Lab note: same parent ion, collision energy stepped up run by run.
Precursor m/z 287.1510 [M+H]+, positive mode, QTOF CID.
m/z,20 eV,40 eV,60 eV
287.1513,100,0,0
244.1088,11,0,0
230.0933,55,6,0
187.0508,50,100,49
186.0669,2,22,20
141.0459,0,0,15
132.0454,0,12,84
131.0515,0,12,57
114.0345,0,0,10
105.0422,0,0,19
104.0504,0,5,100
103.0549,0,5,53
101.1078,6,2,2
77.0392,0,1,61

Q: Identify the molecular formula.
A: C15H18N4O2
Q: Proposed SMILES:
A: CC1CN(C(=O)c2cc(-c3ccccc3O)[nH]n2)CCN1
